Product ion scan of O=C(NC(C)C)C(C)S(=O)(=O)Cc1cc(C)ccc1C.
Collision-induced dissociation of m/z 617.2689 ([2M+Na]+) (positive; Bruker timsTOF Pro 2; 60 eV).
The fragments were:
above 30% of base peak: 119.0854 [C9H11+]
5-30%: 82.0628 [C3H9NNa+] 136.0733 [C6H11NNaO+] 138.0912
Collision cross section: 248.1
